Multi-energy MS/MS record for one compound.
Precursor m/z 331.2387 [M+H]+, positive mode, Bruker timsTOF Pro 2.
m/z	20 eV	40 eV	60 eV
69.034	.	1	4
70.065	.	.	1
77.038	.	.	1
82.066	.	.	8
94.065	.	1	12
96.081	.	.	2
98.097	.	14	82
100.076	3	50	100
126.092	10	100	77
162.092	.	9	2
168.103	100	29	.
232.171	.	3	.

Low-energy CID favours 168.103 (C9H14NO2+), whereas high-energy CID favours 100.076 (C5H10NO+).
Fragments: 168.103 C9H14NO2+; 126.092 C7H12NO+; 100.076 C5H10NO+; 98.097 C6H12N+; 94.065 C6H8N+
Formula: C20H30N2O2
Smiles: CC(CC(=O)N(CC(C)(C)C)c1ccccc1)N1CCCCC1=O
